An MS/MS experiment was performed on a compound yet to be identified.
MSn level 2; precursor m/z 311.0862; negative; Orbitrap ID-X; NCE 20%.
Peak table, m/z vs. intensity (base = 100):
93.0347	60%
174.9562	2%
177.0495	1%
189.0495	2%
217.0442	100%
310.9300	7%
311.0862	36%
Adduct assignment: [M-H]-. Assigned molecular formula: C17H16N2O2S. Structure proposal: Cc1cc2nc(SCC(=O)c3ccc(O)cc3)[nH]c2cc1C.
